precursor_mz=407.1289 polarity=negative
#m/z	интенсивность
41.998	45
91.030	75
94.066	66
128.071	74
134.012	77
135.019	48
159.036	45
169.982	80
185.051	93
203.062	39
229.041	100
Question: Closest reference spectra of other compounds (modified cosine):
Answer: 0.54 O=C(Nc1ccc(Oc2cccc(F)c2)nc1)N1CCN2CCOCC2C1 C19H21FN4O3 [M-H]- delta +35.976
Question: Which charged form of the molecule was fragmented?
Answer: [M+Cl]-
Question: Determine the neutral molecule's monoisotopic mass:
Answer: 372.1598
Question: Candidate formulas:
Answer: C12H29N4O5PS (-0.3 ppm), C19H21FN4O3 (-0.7 ppm), C16H27F3O4S (+3.4 ppm), C22H28OS2 (+3.6 ppm); 41 CHNOPSFCl formulas within 5 ppm
Question: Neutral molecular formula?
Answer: C19H21FN4O3
Question: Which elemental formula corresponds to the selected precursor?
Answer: C19H21ClFN4O3-
Question: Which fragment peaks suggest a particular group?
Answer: 41.998 = cyanate
Question: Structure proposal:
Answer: C1COCC2CN(C(=O)Nc3ccc(Oc4ccc(F)cc4)nc3)CCN12
Question: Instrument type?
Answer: Orbitrap ID-X
Question: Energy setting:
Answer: 60% (normalized)
